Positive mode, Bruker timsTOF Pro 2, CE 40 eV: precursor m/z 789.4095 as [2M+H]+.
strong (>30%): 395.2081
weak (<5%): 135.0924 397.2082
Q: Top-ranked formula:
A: C22H26N4O3
Q: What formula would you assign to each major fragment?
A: 395.2081 C22H27N4O3+
Q: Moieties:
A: amide; benzene ring; pyridine; indole
Q: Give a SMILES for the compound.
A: CN(C)c1ccc(CNC(=O)c2cc3c(OCC)cc4c(c3[nH]2)OC(C)C4)cn1
